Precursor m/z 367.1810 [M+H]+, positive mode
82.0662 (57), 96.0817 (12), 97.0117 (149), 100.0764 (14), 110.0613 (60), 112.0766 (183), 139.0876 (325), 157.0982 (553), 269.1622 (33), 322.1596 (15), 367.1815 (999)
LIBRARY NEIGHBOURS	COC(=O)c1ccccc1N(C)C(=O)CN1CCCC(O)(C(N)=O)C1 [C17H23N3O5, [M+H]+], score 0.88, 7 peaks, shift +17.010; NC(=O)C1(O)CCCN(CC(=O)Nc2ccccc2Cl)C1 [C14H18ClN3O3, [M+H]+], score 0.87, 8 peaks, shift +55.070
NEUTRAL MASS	366.1726
FORMULA	C17H26N4O3S
PRECURSOR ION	C17H27N4O3S+
RDBE	7
SMILES	c1csc(CN2CCN(C(=O)CN3CCCC(O)(C(N)=O)C3)CC2)c1
INSTRUMENT	Bruker timsTOF Pro 2
COLLISION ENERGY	stepped 20/40/60 eV
CCS	195.1
